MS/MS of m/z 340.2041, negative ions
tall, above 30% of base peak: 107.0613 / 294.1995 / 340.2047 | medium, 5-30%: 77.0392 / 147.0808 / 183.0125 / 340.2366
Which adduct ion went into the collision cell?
[M-H]-
Formulas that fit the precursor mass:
C15H30F3N3S (+0.4 ppm), C20H27N3O2 (+3.1 ppm), C10H25F2N9O2 (+4.2 ppm), C10H31N9S2 (-8.8 ppm), C13H32FN5S2 (+9.0 ppm); 27 CHNOPSFCl formulas within 10 ppm
Chemical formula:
C20H27N3O2
Annotated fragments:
294.1995 C19H24N3-, 147.0808 C10H11O-, 107.0613 C6H7N2-, 77.0392 C6H5-
In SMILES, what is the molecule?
Cc1cc(CN2CCC(C(CC(=O)O)c3ccccc3)CC2)nn1C
Instrument:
Bruker timsTOF Pro 2
Which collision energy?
40 eV
CCS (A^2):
187.4
